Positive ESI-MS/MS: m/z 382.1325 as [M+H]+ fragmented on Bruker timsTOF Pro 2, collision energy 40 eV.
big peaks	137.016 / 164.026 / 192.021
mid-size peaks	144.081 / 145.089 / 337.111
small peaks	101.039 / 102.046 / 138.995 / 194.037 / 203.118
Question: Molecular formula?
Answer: C21H20ClN3O2
Question: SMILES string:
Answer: c1ccccc1C1(C(N)=O)CCN(Cc2coc(-c3cccc(Cl)c3)n2)C1
Question: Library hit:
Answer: 1-{[2-(3-chlorophenyl)-1,3-oxazol-4-yl]methyl}-3-phenylpyrrolidine-3-carboxamide
